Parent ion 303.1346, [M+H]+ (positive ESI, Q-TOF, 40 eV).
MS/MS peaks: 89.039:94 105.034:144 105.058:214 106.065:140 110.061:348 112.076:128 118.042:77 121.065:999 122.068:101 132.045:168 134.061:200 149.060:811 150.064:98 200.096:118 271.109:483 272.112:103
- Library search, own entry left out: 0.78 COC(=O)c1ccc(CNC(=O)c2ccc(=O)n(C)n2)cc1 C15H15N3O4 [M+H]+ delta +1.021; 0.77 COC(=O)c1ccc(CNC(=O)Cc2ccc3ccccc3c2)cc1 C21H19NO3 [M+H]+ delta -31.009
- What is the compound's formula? C16H18N2O4
- Parent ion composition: C16H19N2O4+
- Can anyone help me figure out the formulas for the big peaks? 271.109 C15H15N2O3+, 149.060 C9H9O2+, 121.065 C8H9O+
- SMILES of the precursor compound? c1(C)noc(C)c1CC(=O)NCc1ccc(C(=O)OC)cc1
- Name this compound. methyl 4-{[2-(3,5-dimethyl-1,2-oxazol-4-yl)acetamido]methyl}benzoate
